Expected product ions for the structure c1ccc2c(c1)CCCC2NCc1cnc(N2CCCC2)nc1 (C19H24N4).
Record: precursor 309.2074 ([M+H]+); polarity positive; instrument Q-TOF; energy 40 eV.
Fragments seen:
m/z, 相対強度 [%]
164.1187, 100
150.1038, 6
146.0975, 7
95.0619, 4
70.0668, 2
68.0492, 4
CCS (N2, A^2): 172.6
